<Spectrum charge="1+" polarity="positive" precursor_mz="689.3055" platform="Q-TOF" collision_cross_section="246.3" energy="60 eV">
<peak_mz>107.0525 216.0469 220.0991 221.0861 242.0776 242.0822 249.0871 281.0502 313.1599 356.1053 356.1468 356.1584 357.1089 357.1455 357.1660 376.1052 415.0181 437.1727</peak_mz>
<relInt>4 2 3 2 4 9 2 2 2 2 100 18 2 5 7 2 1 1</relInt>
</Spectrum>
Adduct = [2M+Na]+
Formula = C18H23NO5
Smiles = O=C(O)C1CN(C(=O)C(OC2CCCC2)c2ccccc2)CCO1
